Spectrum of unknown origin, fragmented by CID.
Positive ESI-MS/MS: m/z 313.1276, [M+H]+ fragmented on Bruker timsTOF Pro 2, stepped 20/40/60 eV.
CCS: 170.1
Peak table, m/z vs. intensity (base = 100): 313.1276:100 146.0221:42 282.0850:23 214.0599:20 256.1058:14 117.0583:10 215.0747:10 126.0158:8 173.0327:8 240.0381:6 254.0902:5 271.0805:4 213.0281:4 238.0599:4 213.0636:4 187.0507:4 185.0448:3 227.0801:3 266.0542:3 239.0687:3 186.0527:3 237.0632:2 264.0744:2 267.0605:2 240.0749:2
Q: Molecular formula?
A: C14H15F3N4O
Q: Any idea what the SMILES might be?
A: CNC(=O)c1cnn(-c2ccc(C(F)(F)F)cn2)c1C(C)C
Q: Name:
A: N-methyl-5-(propan-2-yl)-1-[5-(trifluoromethyl)pyridin-2-yl]-1H-pyrazole-4-carboxamide
